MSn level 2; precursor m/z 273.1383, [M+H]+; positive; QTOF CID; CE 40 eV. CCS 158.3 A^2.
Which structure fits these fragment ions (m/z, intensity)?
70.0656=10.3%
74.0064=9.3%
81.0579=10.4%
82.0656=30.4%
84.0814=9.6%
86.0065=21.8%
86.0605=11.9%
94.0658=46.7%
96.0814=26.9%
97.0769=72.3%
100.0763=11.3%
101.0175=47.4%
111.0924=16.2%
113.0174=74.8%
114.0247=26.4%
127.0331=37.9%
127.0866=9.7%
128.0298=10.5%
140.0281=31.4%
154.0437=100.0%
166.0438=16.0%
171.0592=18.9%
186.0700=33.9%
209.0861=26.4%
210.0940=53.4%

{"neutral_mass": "272.1307", "precursor_ion": "C11H21N4O2S+", "fragments": "154.0437 C6H8N3S+; 113.0174 C4H5N2S+; 97.0769 C5H9N2+", "formula": "C11H20N4O2S", "rdbe": "4", "groups": "alcohol, methoxy, tertiary amine, aniline nitrogen, piperazine", "smiles": "COCCc1nsc(N2CCN(C)C(CO)C2)n1"}
